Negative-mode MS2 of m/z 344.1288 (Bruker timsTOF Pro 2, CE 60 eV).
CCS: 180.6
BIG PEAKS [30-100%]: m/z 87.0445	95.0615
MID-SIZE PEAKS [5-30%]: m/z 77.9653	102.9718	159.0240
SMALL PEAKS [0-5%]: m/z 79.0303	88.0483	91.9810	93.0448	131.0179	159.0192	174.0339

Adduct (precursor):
[M-H]-
Formula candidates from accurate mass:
C14H23N3O5S (+0.7 ppm), C9H24ClN7O3S (+3.2 ppm), C15H25ClN3O2P (-3.5 ppm), C12H22F3N3O3S (+7.8 ppm); 65 CHNOPSFCl formulas within 10 ppm
What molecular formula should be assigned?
C14H23N3O5S
Best-matching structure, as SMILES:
CCn1cc(S(=O)(=O)N2CCC(O)(C(C)(C)C(=O)O)CC2)cn1
